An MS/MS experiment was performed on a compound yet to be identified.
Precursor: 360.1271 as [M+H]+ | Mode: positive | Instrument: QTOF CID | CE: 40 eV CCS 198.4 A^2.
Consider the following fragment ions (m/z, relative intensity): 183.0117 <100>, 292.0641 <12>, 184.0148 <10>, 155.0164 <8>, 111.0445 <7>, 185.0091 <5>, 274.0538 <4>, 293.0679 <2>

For [M+H]+ the neutral molecule weighs 360.1271 - 1.0073 = 359.1198.
Accurate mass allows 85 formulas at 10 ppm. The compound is C19H21NO4S (+1.9 ppm, 10 rings plus double bonds).
Major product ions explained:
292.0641 C14H14NO4S+, loss of C5H8
274.0538 C14H12NO3S+, loss of C5H10O
183.0117 C8H7O3S+, loss of C11H15NO
155.0164 C7H7O2S+, loss of C12H15NO2
Possible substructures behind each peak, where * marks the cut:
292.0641 *Oc1cccc(NC(=O)c2cccc(S(C)(=O)=O)c2)c1
274.0538 *c1cccc(NC(=O)c2cccc(S(C)(=O)=O)c2)c1
183.0117 *C(=O)c1cccc(S(C)(=O)=O)c1
155.0164 *c1cccc(S(C)(=O)=O)c1
Assigned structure CS(=O)(=O)c1cccc(C(=O)Nc2cccc(OC3CCCC3)c2)c1; molecular formula C19H21NO4S.
